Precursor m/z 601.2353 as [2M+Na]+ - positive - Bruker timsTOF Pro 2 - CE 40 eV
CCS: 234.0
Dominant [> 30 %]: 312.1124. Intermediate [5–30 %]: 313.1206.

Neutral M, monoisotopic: 289.1227
Assigned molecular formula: C15H16FN3O2
Fragment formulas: 312.1124 C15H16FN3NaO2+
